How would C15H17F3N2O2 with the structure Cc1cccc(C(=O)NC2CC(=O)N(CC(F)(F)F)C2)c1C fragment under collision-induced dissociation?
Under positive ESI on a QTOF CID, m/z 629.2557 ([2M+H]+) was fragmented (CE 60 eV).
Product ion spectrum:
107.086 : 18 / 133.066 : 6 / 146.042 : 5 / 150.093 : 44 / 166.048 : 100
Ion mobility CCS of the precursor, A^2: 233.7
